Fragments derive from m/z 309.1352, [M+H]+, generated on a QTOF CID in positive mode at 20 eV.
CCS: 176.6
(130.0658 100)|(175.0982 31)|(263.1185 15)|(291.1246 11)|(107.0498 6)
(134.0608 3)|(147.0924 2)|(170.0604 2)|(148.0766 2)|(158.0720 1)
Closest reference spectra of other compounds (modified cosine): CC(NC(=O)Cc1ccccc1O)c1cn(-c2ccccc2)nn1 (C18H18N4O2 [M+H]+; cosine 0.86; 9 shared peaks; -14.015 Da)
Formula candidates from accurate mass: C17H16N4O2 (+1.9 ppm), C12H17ClN8 (+4.7 ppm), C10H21FN6S2 (+8.5 ppm), C14H20N4O2S (-9.0 ppm); 37 CHNOPSFCl formulas within 10 ppm
From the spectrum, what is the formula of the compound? C17H16N4O2
For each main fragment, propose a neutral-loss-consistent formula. 291.1246 C17H15N4O+, 175.0982 C9H11N4+, 130.0658 C9H8N+, 107.0498 C7H7O+
Which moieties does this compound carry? amide, phenol, benzene ring
What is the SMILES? c1ccc(CC(=O)NCc2cn(-c3ccccc3)nn2)c(O)c1
